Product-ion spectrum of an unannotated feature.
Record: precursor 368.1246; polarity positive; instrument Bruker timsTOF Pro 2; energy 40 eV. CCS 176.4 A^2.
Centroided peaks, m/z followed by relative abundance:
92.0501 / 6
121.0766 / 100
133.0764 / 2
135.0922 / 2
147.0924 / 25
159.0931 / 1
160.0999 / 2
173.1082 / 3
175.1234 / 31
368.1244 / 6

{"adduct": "[M+H]+", "formula": "C17H19F2N3O2S", "smiles": "Cc1cccc(N2CCC(NS(=O)(=O)c3cccc(F)c3F)CC2)n1"}
